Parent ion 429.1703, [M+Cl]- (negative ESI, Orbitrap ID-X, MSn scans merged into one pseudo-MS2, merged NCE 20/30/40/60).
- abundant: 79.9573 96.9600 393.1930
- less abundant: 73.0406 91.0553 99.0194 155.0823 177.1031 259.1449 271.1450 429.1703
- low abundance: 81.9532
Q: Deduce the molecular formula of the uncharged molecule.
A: C22H26N4O3
Q: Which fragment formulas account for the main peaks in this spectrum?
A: 393.1930 C22H25N4O3-, 259.1449 C15H19N2O2-, 155.0823 C7H11N2O2-
Q: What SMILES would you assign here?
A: O=C(CNC(=O)C1CCCN(C(=O)c2ccncc2)C1)NCCc1ccccc1
